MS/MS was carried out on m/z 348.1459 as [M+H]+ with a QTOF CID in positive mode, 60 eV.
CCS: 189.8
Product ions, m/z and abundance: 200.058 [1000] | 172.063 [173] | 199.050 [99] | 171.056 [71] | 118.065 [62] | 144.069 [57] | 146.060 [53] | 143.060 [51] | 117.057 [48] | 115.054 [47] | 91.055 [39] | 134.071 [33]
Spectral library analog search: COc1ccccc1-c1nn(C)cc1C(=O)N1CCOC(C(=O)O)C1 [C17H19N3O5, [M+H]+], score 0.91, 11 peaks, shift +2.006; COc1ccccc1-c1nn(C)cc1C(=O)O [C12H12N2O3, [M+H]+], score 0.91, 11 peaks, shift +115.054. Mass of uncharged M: 347.1382. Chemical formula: C19H17N5O2. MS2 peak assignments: 199.050 C11H7N2O2+; 171.056 C10H7N2O+; 144.069 C9H8N2+; 143.060 C9H7N2+; 91.055 C7H7+. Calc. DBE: 14. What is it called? N-(1H-indazol-7-yl)-3-(2-methoxyphenyl)-1-methyl-1H-pyrazole-4-carboxamide. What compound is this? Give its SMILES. COc1ccccc1-c1nn(C)cc1C(=O)Nc1cccc2cn[nH]c12.
